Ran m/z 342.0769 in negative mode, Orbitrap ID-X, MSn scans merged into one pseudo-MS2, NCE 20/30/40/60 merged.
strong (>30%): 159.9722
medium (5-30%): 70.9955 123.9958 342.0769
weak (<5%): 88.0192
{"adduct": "[M-H]-", "formula": "C15H19Cl2N3O2", "fragments": "159.9722 C6H4Cl2N-; 123.9958 C6H3ClN-", "smiles": "Clc1ccc(NC(=O)NC2CN(C3CCOCC3)C2)cc1Cl", "name": "1-(3,4-Dichlorophenyl)-3-[1-(oxan-4-yl)azetidin-3-yl]urea"}
